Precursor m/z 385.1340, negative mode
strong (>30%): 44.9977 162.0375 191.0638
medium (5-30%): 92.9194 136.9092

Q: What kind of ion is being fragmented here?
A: [M+HCOO]-
Q: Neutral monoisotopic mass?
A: 340.1358
Q: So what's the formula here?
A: C18H20N4OS
Q: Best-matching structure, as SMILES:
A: Cc1ccc(C)c2sc(N(C)CC(=O)NCc3cccnc3)nc12
Q: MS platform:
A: Orbitrap ID-X
Q: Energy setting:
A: NCE 60%
